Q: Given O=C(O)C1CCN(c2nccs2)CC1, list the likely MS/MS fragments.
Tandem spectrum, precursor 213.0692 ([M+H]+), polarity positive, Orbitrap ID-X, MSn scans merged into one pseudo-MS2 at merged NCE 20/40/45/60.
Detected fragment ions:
peaks = {42.0339: (2, "C2H4N+"), 55.0541: (5, "C4H7+"), 56.9793: 3, 57.9871: 7, 58.9949: 49, 67.0541: (3, "C5H7+"), 84.9980: (2, "C3H3NS+"), 86.0058: (25, "C3H4NS+"), 95.0603: 3, 99.0137: 3, 112.0215: (5, "C5H6NS+"), 113.0168: (100, "C4H5N2S+"), 139.0324: (29, "C6H7N2S+"), 165.0482: (5, "C8H9N2S+"), 167.0638: (48, "C8H11N2S+"), 195.0587: (14, "C9H11N2OS+"), 213.0692: (96, "C9H13N2O2S+")}
